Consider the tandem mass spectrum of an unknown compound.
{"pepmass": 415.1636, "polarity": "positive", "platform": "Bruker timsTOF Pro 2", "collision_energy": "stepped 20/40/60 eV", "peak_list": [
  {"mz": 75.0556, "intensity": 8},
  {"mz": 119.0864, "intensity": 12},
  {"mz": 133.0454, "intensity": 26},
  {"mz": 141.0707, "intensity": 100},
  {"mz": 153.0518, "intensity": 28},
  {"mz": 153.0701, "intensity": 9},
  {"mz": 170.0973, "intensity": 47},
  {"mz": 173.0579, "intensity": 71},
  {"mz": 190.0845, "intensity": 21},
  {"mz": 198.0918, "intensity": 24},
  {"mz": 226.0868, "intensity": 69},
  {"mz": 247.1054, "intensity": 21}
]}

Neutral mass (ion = [M+H]+): 415.1636 - 1.0073 = 414.1563 Da.
We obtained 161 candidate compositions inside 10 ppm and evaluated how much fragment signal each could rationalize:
C18H19FN8O3 -0.2 ppm, 100%
C16H21F3N8S +0.3 ppm, 100%
C20H22F4N2O3 -0.8 ppm, 100%
C23H21F3N2O2 +2.0 ppm, 100%
Coverage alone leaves C23H21F3N2O2 and C18H19FN8O3 tied. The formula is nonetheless C23H21F3N2O2 (+2.0 ppm, RDBE 13).
Main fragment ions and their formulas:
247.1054 C11H14F3N2O+, loss of C12H8O
226.0868 C14H12NO2+, loss of C9H10F3N
198.0918 C13H12NO+, loss of C10H10F3NO
190.0845 C9H11F3N+, loss of C14H11NO2
173.0579 C9H8F3+, loss of C14H14N2O2
153.0701 C12H9+, loss of C11H13F3N2O2
75.0556 C2H7N2O+, loss of C21H15F3O
Rough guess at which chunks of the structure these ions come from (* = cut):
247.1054 *NCC(=O)NC(C)c1cccc(C(F)(F)F)c1
226.0868 *C(=O)CNC(=O)Cc1cccc2ccccc12
198.0918 *CNC(=O)Cc1cccc2ccccc12
190.0845 *NC(C)c1cccc(C(F)(F)F)c1
We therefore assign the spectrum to O=C(CNC(=O)Cc1cccc2ccccc12)NC(C)c1cccc(C(F)(F)F)c1, a compound of formula C23H21F3N2O2.
